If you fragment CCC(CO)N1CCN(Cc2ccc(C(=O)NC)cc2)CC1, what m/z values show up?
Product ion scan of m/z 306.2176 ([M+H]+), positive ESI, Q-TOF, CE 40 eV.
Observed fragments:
72.0811:32 84.0685:87 85.0764:55 98.0971:62 107.0500:35 120.0817:999 127.1239:874 129.1027:27 148.0766:540 157.1344:50 234.1616:22
